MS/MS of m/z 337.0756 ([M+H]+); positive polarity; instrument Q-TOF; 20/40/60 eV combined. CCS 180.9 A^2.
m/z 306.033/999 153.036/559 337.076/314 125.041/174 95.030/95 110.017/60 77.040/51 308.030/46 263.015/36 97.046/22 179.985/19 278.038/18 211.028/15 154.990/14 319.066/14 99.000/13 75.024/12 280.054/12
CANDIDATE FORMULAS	C13H17FO7S (+1.3 ppm), C16H14ClFN2O3 (+1.9 ppm), C16H17ClN2O2S (-4.8 ppm), C10H16ClF3N2O5 (-4.9 ppm); 108 CHNOPSFCl formulas within 10 ppm
FORMULA	C16H14ClFN2O3
PRECURSOR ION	C16H15ClFN2O3+
FRAGMENTS	306.033 C15H10ClFNO3+; 153.036 C8H6FO2+; 125.041 C7H6FO+; 95.030 C6H4F+
SMILES	CNC(=O)c1cc(NC(=O)c2ccc(F)c(OC)c2)ccc1Cl
NAME	2-chloro-5-(4-fluoro-3-methoxybenzamido)-N-methylbenzamide
